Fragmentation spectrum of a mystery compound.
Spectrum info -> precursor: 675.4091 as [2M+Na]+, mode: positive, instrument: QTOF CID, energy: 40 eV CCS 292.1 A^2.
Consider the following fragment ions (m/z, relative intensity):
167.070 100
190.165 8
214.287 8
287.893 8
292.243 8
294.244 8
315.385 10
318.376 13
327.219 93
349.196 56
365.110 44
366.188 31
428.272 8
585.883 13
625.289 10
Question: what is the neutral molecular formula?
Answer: C19H26N4O
Question: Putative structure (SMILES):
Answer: CCC1CCCN(C(=O)Nc2cn(-c3ccccc3)nc2C)CC1
